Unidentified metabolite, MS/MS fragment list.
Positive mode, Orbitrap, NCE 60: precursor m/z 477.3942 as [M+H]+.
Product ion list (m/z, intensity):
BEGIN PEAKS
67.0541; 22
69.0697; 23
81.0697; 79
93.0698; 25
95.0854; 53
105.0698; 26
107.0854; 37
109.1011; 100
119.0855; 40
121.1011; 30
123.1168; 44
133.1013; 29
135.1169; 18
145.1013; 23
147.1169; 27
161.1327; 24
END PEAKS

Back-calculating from [M+H]+, 477.3942 - 1.0073 yields a neutral mass of 476.3869 Da.
formula_candidates=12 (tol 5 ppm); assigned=C30H52O4; error=+0.8 ppm; rdbe=5
Fragment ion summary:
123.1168 C9H15+, loss of C21H38O4
121.1011 C9H13+, loss of C21H40O4
119.0855 C9H11+, loss of C21H42O4
109.1011 C8H13+, loss of C22H40O4
107.0854 C8H11+, loss of C22H42O4
95.0854 C7H11+, loss of C23H42O4
81.0697 C6H9+, loss of C24H44O4
What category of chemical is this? Lipids and lipid-like molecules > Prenol lipids > Terpene glycosides
Taken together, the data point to Panaxatriol (C30H52O4; C1(C2(C)CCCC(C)(C)O2)CCC2(C)C1C(O)CC1C3(C)CCC(O)C(C)(C)C3C(O)CC12C).
